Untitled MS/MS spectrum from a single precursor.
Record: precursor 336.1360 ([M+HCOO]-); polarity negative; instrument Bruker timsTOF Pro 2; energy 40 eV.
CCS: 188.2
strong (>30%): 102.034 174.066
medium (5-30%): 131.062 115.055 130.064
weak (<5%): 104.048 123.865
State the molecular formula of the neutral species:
C18H17N3O
SMILES:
N#Cc1ccc(CNC(=O)NC2Cc3ccccc3C2)cc1
Can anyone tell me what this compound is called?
1-[(4-cyanophenyl)methyl]-3-(2,3-dihydro-1H-inden-2-yl)urea
